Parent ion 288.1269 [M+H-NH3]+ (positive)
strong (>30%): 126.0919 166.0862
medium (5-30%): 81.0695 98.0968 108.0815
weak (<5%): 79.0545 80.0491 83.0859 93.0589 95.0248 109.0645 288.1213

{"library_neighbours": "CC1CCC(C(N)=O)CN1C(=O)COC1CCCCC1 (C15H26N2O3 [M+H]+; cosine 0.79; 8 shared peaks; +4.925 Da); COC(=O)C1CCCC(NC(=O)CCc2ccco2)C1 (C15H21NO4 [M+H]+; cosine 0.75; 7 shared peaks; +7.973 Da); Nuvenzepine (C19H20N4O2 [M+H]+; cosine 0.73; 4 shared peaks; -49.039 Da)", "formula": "C13H24N2O4S", "fragments": "166.0862 C9H12NO2+, 126.0919 C7H12NO+, 108.0815 C7H10N+, 98.0968 C6H12N+, 81.0695 C6H9+", "rdbe": "3", "smiles": "CC(C)CS(=O)(=O)CC(=O)N1CC(C(N)=O)CCC1C", "name": "6-methyl-1-[2-(2-methylpropanesulfonyl)acetyl]piperidine-3-carboxamide", "instrument": "Bruker timsTOF Pro 2", "collision_energy": "stepped 20/40/60 eV", "ccs": "161.6"}
